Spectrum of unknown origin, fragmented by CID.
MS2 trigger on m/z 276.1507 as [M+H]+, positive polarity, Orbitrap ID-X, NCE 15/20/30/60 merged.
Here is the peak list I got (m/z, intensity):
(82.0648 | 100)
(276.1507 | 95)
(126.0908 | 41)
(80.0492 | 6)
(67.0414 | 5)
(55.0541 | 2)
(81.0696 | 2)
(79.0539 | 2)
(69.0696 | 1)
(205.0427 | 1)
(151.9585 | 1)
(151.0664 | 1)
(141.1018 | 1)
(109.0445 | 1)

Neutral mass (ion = [M+H]+): 276.1507 - 1.0073 = 275.1434 Da.
Mass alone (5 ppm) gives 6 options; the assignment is C15H18FN3O, error +0.1 ppm, RDBE 8.
Product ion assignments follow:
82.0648 C5H8N+, loss of C10H11FN2O
67.0414 C4H5N+, loss of C11H14FN2O
Assign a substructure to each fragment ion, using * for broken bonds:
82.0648 *CC1CCNC1
Solution: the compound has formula C15H18FN3O and SMILES Cc1ccc(-c2noc(CCC3CCNC3)n2)cc1F.
